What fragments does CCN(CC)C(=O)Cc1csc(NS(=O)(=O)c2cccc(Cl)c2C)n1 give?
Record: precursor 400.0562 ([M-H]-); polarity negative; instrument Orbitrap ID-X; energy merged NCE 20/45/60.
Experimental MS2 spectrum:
strong (>30%): 125.016 [C7H6Cl-] 188.978 [C7H6ClO2S-] 400.054 [C16H19ClN3O3S2-]
medium (5-30%): 137.989
